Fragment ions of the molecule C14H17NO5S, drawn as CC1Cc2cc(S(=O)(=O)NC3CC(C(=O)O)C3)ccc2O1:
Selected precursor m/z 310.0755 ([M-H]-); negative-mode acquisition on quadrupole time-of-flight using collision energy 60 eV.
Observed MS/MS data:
212.0388:100 147.0692:13 133.0666:22 133.0534:30 132.0577:16 131.0505:6 130.0430:6 120.0456:15 107.0377:6 79.9812:41 78.9733:33 77.9653:24
CCS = 169.0
